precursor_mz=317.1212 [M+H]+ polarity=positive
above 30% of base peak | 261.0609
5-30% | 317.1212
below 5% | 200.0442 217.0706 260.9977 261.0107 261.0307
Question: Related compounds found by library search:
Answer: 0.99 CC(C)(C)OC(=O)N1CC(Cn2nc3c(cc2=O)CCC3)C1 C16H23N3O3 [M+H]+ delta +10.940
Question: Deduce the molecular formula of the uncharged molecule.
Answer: C13H15F3N4O2
Question: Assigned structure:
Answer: CC(C)(C)OC(=O)NCc1nnc2cc(C(F)(F)F)ccn12
Question: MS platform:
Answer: Orbitrap ID-X
Question: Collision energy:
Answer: NCE 20%
